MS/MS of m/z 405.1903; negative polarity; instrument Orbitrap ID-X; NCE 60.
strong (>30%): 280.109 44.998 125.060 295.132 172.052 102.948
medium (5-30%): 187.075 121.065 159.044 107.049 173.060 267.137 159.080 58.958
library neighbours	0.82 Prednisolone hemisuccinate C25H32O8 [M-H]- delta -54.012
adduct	[M+HCOO]-
neutral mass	360.1937
formula	C21H28O5
fragments	295.132 C19H19O3-, 280.109 C18H16O3-, 125.060 C7H9O2-
smiles	CC12C=CC(=O)C=C1CCC1C2C(O)CC2(C)C1CCC2(O)C(=O)CO
name	prednisolone
